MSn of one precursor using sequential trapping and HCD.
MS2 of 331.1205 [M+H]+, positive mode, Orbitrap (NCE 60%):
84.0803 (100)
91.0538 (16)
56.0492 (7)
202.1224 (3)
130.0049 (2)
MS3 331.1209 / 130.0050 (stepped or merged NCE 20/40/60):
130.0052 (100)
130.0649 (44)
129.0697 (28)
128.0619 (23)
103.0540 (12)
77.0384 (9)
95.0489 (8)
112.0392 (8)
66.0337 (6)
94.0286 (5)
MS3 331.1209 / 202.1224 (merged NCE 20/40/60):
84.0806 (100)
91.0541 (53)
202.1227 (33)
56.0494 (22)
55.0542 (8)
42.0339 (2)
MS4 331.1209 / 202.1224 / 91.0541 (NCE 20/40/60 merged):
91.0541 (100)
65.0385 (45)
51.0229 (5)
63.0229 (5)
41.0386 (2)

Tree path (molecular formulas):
C18H20ClN2O2+, minus C13H15NO gives C5H5ClNO+
C18H20ClN2O2+, minus C5H4ClNO gives C13H16NO+, minus C6H9NO gives C7H7+
Anyone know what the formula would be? C18H19ClN2O2
Canonical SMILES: O=C(Cc1ccccc1)N1CCCC(Oc2ccncc2Cl)C1
